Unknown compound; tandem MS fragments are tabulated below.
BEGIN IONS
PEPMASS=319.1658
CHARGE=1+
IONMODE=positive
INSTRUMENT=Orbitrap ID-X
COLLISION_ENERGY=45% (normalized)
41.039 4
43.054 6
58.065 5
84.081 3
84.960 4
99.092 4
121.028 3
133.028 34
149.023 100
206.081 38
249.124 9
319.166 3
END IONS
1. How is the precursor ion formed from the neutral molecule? [M+H]+
2. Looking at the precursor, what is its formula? C17H23N2O4+
3. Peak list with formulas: 249.124 C13H17N2O3+, 206.081 C11H12NO3+, 149.023 C8H5O3+, 133.028 C8H5O2+, 43.054 C3H7+
4. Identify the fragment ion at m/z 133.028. C8H5O2+
5. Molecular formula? C17H22N2O4
6. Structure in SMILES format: C1CCN(C(=O)C(C)C)CCN1C(=O)c1cccc(C(=O)O)c1
7. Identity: 3-[4-(2-methylpropanoyl)-1,4-diazepane-1-carbonyl]benzoic acid
